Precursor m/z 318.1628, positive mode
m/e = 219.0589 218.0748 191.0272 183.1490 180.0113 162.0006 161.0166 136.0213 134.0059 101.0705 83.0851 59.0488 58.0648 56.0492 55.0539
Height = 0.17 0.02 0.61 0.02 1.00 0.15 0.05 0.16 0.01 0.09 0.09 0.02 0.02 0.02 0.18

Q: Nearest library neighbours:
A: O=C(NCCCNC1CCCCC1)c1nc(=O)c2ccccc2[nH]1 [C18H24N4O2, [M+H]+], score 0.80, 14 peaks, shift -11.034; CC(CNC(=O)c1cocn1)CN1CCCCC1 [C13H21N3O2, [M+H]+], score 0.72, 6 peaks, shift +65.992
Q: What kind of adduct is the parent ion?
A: [M+H]+
Q: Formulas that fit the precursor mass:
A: C16H25ClFNO2 (-0.8 ppm), C12H23F4N3S (+2.0 ppm), C17H23N3OS (-2.1 ppm), C19H24ClNO (+2.8 ppm), C9H22ClF2N7O (+4.0 ppm); 16 CHNOPSFCl formulas within 5 ppm
Q: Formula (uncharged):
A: C17H23N3OS
Q: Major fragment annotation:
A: 219.0589 C11H11N2OS+; 191.0272 C9H7N2OS+; 162.0006 C8H4NOS+; 136.0213 C7H6NS+; 55.0539 C4H7+
Q: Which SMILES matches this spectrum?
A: O=C(NCCCNC1CCCCC1)c1nc2ccccc2s1
Q: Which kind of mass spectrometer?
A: Orbitrap ID-X
Q: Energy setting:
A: NCE 60
